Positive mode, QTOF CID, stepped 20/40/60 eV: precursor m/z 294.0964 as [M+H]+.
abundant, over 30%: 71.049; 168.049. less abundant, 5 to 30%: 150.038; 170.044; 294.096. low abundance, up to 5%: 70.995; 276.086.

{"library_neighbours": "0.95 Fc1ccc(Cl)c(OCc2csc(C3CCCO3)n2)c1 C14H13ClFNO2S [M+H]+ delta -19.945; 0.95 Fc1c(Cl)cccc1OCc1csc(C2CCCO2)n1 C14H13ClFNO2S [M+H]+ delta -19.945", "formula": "C15H16FNO2S", "fragments": "150.038 C8H8NS+, 71.049 C4H7O+", "smiles": "Cc1ccc(OCc2csc(C3CCCO3)n2)cc1F"}
